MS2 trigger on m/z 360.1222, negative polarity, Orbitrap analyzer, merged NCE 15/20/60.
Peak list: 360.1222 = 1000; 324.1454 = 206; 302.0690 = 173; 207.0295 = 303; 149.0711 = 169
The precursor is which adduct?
[M+Cl]-
Which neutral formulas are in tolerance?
C16H23NO6 (+0.8 ppm), C13H24FNO7 (-2.7 ppm), C17H19N5O2 (-3.3 ppm), C11H24ClN5O4 (+3.4 ppm); 16 CHNOPSFCl formulas within 5 ppm
Neutral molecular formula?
C17H19N5O2
Which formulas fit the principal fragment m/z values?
324.1454 C17H18N5O2-
What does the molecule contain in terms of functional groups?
amide, methoxy, benzene ring, imidazole
SMILES:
COc1cccc(CNC(=O)CCNc2cnc3cnccn23)c1
Known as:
3-({IMIDAZO[1,2-A]PYRAZIN-3-YL}AMINO)-N-[(3-METHOXYPHENYL)METHYL]PROPANAMIDE
